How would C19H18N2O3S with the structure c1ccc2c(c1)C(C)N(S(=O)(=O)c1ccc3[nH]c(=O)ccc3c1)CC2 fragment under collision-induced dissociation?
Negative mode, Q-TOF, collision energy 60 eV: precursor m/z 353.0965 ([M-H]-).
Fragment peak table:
114.0352 24
142.0300 13
143.0377 100
159.0323 11
CCS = 183.7
